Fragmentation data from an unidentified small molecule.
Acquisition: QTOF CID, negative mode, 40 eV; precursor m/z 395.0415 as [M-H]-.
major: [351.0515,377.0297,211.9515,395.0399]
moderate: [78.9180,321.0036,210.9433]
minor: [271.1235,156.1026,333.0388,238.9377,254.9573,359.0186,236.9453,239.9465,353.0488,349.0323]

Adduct [M-H]- -> M = 395.0415 + 1.0073 = 396.0488 Da
Allowing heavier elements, C17H18BrFN2O3 fits at +0.7 ppm (RDBE 9).
Assign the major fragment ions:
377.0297 C17H15BrFN2O2-, loss of water (H2O)
351.0515 C16H17BrFN2O-, loss of carbon dioxide (CO2)
321.0036 C17H10BrN2-, loss of FH7O3
211.9515 C8H4BrFN-, loss of C9H13NO3
78.9180 Br-, loss of C17H17FN2O3; bromide
Matched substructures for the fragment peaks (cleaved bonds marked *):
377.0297 *C(=O)CCC1CCCN(C(=O)c2cc3c(F)cc(Br)cc3[nH]2)C1
351.0515 *CCC1CCCN(C(=O)c2cc3c(F)cc(Br)cc3[nH]2)C1
211.9515 *c1cc2c(F)cc(Br)cc2[nH]1
Match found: C17H18BrFN2O3 / O=C(O)CCC1CCCN(C(=O)c2cc3c(F)cc(Br)cc3[nH]2)C1
